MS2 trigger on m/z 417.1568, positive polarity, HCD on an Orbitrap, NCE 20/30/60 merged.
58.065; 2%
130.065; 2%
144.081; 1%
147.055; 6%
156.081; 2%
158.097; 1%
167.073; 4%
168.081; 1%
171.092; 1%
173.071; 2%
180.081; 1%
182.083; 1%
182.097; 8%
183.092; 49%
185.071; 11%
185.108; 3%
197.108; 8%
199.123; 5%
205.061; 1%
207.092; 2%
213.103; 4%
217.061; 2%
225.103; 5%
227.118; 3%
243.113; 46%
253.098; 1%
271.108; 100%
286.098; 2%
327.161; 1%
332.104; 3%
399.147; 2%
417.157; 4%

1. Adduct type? [M+H-H2O]+
2. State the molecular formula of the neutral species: C23H22N4O5
3. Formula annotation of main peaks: 271.108 C15H15N2O3+; 243.113 C14H15N2O2+; 183.092 C12H11N2+
4. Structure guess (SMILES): CC1(C)NC2N(C1=O)c1ccccc1C2(O)CC(C(=O)O)n1cnc2ccccc2c1=O
5. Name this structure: Tryptoquivaline Q
